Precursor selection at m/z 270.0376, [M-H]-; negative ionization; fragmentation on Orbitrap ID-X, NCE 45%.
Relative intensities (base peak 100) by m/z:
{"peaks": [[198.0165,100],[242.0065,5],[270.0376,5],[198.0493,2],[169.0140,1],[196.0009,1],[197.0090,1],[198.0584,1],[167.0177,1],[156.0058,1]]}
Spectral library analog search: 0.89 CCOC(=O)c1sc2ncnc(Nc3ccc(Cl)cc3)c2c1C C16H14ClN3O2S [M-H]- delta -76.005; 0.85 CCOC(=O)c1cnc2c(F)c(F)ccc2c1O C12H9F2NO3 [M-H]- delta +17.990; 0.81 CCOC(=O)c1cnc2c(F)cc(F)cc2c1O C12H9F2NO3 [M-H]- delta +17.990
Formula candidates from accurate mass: C8H7F2N7S (-1.1 ppm), C8H15FNO4PS (+2.0 ppm), C12H8F3NO3 (-2.8 ppm), C9H9N3O7 (+3.1 ppm), C10H8ClF2N5 (+4.6 ppm); 18 CHNOPSFCl formulas within 5 ppm
Which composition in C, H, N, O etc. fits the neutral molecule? C12H8F3NO3
Equivalents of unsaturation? 8
Compound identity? ethyl 6,7,8-trifluoro-4-hydroxyquinoline-3-carboxylate
Top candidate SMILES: CCOC(=O)c1c[nH]c2c(F)c(F)c(F)cc2c1=O
